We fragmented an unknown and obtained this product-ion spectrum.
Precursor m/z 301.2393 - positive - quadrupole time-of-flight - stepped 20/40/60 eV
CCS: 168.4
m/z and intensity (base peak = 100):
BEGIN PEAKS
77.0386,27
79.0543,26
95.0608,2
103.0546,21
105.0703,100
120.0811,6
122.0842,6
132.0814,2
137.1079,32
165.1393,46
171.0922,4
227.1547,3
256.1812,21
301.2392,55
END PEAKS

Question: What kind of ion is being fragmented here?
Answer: [M+H]+
Question: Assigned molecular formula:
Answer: C18H28N4
Question: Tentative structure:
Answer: CN(C)Cc1cccc(CNCc2c[nH]nc2C(C)(C)C)c1
Question: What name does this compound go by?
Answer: [(3-tert-butyl-1H-pyrazol-4-yl)methyl]({3-[(dimethylamino)methyl]phenyl}methyl)amine
